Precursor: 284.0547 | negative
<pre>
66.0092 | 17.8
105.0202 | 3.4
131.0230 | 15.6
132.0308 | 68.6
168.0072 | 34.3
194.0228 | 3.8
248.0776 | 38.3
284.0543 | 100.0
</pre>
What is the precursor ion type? [M-H]-. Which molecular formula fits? C10H12ClN5O3. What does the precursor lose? ClH (hydrogen chloride) to 248.0776. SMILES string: Nc1nc(Cl)nc2c1ncn2C1CC(O)C(CO)O1. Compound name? Cladribine. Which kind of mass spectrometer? Orbitrap ID-X. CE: stepped or merged NCE 20/30/60.
